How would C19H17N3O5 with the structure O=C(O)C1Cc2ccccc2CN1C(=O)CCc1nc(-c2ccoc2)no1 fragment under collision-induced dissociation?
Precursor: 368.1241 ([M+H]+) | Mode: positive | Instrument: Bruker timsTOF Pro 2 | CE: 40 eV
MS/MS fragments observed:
strong (>30%): 105.070; 120.045; 132.081; 135.056; 163.051
medium (5-30%): 80.050; 82.029; 92.050; 100.040; 107.061; 109.040; 115.055; 130.066; 133.065; 178.087; 191.046
